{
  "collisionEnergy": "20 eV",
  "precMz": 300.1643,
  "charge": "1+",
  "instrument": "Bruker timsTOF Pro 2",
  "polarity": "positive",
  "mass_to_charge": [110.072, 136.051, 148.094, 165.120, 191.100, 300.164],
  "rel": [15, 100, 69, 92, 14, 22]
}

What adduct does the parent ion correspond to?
[M+H]+
Which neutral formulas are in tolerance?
C13H19F2N5O (+4.2 ppm), C14H28Cl2FN (-4.2 ppm), C12H21N5O4 (-7.8 ppm), C10H26ClN5OS (+7.9 ppm), C12H23F2NO5 (+8.7 ppm); 19 CHNOPSFCl formulas within 10 ppm
Q: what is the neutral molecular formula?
C13H19F2N5O
Write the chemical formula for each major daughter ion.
191.100 C8H13F2N2O+; 165.120 C7H15F2N2+; 148.094 C7H12F2N+; 136.051 C6H6N3O+
Structure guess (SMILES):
Cc1nnccc1NC(=O)NCC1CCCN1CC(F)F
